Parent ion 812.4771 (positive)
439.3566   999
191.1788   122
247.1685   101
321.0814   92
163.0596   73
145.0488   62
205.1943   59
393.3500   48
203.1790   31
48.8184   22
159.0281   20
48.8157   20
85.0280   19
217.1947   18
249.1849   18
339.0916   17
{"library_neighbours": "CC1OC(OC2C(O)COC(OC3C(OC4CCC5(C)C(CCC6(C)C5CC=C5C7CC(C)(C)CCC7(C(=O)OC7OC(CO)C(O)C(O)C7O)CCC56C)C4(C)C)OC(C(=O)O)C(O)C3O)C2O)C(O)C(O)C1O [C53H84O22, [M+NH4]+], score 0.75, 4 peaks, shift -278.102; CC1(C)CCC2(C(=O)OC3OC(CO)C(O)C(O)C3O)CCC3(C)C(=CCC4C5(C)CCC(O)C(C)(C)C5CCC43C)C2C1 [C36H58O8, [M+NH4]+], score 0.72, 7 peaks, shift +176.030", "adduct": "[M+NH4]+", "formula": "C42H66O14", "precursor_ion": "C42H70NO14+", "fragments": "439.3566 C30H47O2+, 393.3500 C29H45+, 321.0814 C12H17O10+, 247.1685 C16H23O2+, 205.1943 C15H25+, 191.1788 C14H23+, 163.0596 C6H11O5+, 145.0488 C6H9O4+", "smiles": "CC1(C)CCC2(C(=O)O)CCC3(C)C(=CCC4C5(C)CCC(OC6OC(C(=O)O)C(O)C(O)C6OC6OC(CO)C(O)C(O)C6O)C(C)(C)C5CCC43C)C2C1", "name": "Zingibroside R1", "main_family": "Araliaceae", "instrument": "Orbitrap ID-X", "collision_energy": "NCE 15"}
